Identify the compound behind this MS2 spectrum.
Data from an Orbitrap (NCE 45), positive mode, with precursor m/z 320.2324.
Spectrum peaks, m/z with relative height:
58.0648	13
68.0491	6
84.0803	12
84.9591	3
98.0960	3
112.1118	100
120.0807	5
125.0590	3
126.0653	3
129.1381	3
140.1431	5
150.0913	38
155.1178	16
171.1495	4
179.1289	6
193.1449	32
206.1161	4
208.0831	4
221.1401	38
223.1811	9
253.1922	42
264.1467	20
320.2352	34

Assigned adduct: [M+H]+. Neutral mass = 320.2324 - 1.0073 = 319.2251 Da.
Formula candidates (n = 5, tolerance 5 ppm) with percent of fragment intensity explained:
C13H30ClN7 0.0 ppm, 61%
C18H29N3O2 -2.7 ppm, 77%
C11H29N9S -4.8 ppm, 62%
m/z 150.0913 -> C9H12NO+ (from C18H29N3O2); no match within C11H29N9S.
Chosen: C18H29N3O2. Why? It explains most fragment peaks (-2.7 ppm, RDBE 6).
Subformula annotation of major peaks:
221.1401 C13H19NO2+, loss of C5H11N2
193.1449 C12H19NO+, loss of C6H11N2O
155.1178 C8H15N2O+, loss of C10H15NO
150.0913 C9H12NO+, loss of C9H18N2O
112.1118 C7H14N+, loss of C11H16N2O2
Putative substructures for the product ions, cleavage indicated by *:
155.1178 *C(=O)NCC1CCCN1CC
150.0913 *C1(n2cccc2)CCOCC1
112.1118 *CC1CCCN1CC
Conclusion: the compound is CCN1CCCC1CNC(=O)CC1(n2cccc2)CCOCC1, formula C18H29N3O2.
